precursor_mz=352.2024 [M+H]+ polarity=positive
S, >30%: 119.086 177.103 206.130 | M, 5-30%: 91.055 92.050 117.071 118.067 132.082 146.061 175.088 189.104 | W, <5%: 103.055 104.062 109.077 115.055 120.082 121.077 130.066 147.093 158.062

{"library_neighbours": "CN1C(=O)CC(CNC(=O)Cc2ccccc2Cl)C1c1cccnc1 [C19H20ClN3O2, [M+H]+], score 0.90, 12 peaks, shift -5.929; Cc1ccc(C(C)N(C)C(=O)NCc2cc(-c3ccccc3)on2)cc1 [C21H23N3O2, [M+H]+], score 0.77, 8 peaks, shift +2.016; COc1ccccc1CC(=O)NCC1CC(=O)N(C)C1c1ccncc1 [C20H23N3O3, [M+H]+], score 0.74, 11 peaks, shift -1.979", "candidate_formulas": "C13H27ClFN7O (+0.5 ppm), C21H25N3O2 (+1.3 ppm), C11H23F2N9O2 (+2.4 ppm), C11H26FN9OS (-3.9 ppm), C20H30ClNO2 (-3.9 ppm); 32 CHNOPSFCl formulas within 10 ppm", "formula": "C21H25N3O2", "precursor_ion": "C21H26N3O2+", "fragments": "206.130 C11H16N3O+, 177.103 C10H13N2O+, 119.086 C9H11+", "groups": "amide; lactam; benzene ring; pyridine", "smiles": "c1ccc(C2C(CNC(=O)Cc3ccccc3CC)CC(=O)N2C)cn1", "instrument": "Bruker timsTOF Pro 2", "collision_energy": "40 eV", "ccs": "183.1"}
